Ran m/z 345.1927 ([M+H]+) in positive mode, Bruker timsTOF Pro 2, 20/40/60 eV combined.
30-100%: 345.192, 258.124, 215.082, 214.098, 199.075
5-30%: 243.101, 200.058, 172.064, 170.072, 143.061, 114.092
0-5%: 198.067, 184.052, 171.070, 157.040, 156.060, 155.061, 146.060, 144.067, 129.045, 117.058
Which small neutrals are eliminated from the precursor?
C4H9NO (morpholine) to 258.124
Determine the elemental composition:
C18H24N4O3
SMILES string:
COc1ccc(C)cc1-n1ccc(C(=O)NCCN2CCOCC2)n1
